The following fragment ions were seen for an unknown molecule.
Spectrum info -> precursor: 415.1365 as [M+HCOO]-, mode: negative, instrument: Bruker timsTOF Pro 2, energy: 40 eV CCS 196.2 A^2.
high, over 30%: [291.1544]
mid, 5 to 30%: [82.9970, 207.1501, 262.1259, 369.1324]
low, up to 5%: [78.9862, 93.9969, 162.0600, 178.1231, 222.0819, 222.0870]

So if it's [M+HCOO]-, the molecule itself is 415.1365 - 44.9982 = 370.1383 Da.
Of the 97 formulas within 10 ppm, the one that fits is C17H26N2O3S2 (-0.5 ppm, RDBE 6).
Formulas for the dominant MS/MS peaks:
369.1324 C17H25N2O3S2-, loss of formic acid from the adduct (CH2O2)
291.1544 C16H23N2OS-, loss of C2H4O4S
262.1259 C15H20NOS-, loss of C3H7NO4S
207.1501 C12H19N2O-, loss of C6H8O4S2
82.9970 C4H3S-, loss of C14H24N2O5S
78.9862 CH3O2S-, loss of C17H24N2O3S
Substructure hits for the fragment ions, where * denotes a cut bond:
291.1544 *N1CCCC(C(=O)NC(c2cccs2)C2CCCC2)C1
207.1501 *C(NC(=O)C1CCCN(*)C1)C1CCCC1
82.9970 *c1cccs1
78.9862 *S(C)(=O)=O
With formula C17H26N2O3S2, the structure that explains the spectrum is CS(=O)(=O)N1CCCC(C(=O)NC(c2cccs2)C2CCCC2)C1.
